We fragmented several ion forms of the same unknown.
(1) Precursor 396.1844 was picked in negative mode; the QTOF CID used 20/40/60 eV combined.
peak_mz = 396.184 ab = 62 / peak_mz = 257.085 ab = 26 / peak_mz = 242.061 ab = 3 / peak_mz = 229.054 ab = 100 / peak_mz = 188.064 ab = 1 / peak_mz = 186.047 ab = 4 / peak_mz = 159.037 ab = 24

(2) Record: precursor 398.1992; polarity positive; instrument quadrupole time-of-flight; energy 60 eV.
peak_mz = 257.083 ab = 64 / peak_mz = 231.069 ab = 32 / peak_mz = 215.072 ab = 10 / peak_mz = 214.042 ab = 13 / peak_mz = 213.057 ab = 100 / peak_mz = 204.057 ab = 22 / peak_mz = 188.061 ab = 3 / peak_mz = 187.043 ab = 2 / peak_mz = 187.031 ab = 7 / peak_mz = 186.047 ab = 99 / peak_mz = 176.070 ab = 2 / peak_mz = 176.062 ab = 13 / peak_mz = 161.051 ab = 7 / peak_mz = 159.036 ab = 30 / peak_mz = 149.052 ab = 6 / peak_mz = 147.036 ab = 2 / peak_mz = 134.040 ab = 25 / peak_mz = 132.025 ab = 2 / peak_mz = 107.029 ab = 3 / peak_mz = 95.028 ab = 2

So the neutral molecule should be 397.1917 from 396.1844 as [M-H]-; 397.1919 from 398.1992 as [M+H]+.
FORMULA: C21H24FN5O2
FRAGMENTS: from the [M-H]- precursor, 257.085 C13H10FN4O-, 229.054 C11H6FN4O-
SMILES: CC(C(=O)NC1CCCCCC1)n1cnc2c(cnn2-c2ccc(F)cc2)c1=O
